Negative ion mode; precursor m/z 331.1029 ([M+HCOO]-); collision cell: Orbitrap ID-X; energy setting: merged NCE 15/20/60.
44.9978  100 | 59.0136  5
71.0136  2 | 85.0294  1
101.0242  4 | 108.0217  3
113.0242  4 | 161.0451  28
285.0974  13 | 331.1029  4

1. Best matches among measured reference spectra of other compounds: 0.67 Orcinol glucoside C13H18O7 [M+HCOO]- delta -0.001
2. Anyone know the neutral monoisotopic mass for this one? 286.1053
3. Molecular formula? C13H18O7
4. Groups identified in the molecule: alcohol; methoxy; glycoside; benzene ring
5. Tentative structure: O1C(CO)C(O)C(O)C(O)C1Oc1ccc(OC)cc1
6. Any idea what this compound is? Methylarbutin
